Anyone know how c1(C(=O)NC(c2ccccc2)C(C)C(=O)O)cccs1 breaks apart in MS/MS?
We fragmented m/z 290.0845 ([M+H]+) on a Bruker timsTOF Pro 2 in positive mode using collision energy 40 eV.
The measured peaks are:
(79.0541) 19 C6H7+ / (82.9959) 3 C4H3S+ / (85.0107) 7 C4H5S+ / (91.0543) 13 C7H7+ / (106.0647) 3 C7H8N+ / (107.0498) 34 / (110.9907) 100 C5H3OS+ / (117.0700) 15 C9H9+ / (128.0169) 16 C5H6NOS+ / (145.0649) 2 C10H9O+.
Ion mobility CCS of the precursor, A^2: 162.1
